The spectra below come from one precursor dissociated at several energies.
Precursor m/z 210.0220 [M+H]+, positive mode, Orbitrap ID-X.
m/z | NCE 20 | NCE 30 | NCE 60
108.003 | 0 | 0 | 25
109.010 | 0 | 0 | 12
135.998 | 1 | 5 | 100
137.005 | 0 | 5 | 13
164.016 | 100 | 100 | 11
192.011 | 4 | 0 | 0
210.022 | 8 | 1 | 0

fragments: 164.016 C8H6NOS+
formula: C9H7NO3S
smiles: O=C(O)Cn1sc2ccccc2c1=O
